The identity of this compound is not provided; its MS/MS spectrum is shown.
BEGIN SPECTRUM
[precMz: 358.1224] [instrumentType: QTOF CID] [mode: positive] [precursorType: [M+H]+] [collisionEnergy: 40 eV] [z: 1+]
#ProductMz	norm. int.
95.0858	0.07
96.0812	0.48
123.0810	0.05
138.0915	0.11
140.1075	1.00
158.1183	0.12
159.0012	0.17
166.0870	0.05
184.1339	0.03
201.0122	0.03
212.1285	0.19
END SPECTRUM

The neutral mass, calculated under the [M+H]+ assumption, is 358.1224 - 1.0073 = 357.1151 Da.
85 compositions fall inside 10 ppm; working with C17H21ClFNO4 (+2.3 ppm; RDBE 7).
Annotated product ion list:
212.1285 C11H18NO3+, loss of C6H4ClFO
159.0012 C7H5ClFO+, loss of C10H17NO3
158.1183 C8H16NO2+, loss of C9H6ClFO2
140.1075 C8H14NO+, loss of C9H8ClFO3
96.0812 C6H10N+, loss of C11H12ClFO4
Which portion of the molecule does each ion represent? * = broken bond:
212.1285 *CCC(=O)N1CCCC(CCC(=O)O)C1
159.0012 *COc1ccc(F)cc1Cl
158.1183 *N1CCCC(CCC(=O)O)C1
96.0812 *CC1CCCN(*)C1
Which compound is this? 3-{1-[3-(2-chloro-4-fluorophenoxy)propanoyl]piperidin-3-yl}propanoic acid, C17H21ClFNO4, SMILES O=C(O)CCC1CCCN(C(=O)CCOc2ccc(F)cc2Cl)C1.
